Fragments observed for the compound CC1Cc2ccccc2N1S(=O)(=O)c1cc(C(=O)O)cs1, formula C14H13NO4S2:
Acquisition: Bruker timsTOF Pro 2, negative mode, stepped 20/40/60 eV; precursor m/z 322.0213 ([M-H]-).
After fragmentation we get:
large, > 30 % at m/z 116.0510 [C8H6N-] 132.0824 [C9H10N-] 196.0440 [C9H10NO2S-].
medium, 5–30 % at m/z 80.9810 [C4HS-] 130.0668 [C9H8N-].
Collision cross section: 173.2
